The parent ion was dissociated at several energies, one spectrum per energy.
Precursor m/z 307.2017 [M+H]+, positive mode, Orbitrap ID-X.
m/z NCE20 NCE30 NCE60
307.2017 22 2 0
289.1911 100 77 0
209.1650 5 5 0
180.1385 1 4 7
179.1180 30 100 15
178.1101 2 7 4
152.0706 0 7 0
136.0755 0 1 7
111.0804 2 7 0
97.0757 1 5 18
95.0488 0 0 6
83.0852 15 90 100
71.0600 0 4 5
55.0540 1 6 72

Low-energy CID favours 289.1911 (C17H25N2O2+), whereas high-energy CID favours 83.0852 (C6H11+).
Question: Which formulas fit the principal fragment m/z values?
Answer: 289.1911 C17H25N2O2+; 179.1180 C10H15N2O+; 97.0757 C5H9N2+; 83.0852 C6H11+; 55.0540 C4H7+
Question: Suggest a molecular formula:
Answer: C17H26N2O3
Question: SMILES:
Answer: O=C(C1CCCCC1)N1CCN(CC(O)c2ccco2)CC1
